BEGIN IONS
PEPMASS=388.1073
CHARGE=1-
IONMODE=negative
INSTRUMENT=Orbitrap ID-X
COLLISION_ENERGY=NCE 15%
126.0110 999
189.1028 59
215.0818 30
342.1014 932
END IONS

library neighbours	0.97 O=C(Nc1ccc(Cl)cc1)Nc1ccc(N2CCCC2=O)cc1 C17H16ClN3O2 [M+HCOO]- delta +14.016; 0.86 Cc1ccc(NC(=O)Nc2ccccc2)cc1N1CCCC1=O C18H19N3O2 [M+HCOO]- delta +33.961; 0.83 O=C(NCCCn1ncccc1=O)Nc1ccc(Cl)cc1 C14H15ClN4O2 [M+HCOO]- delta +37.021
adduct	[M+HCOO]-
candidate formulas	C18H18ClN3O2 (+1.0 ppm), C10H22ClN5O4S (+2.9 ppm), C16H14FN5O3 (+3.0 ppm), C10H16F3N5O5 (-3.7 ppm), C17H23Cl2NO2 (-4.3 ppm); 33 CHNOPSFCl formulas within 5 ppm
formula	C18H18ClN3O2
fragments	342.1014 C18H17ClN3O2-; 189.1028 C11H13N2O-; 126.0110 C6H5ClN-
smiles	O=C(Nc1cccc(N2CCCCC2=O)c1)Nc1ccccc1Cl
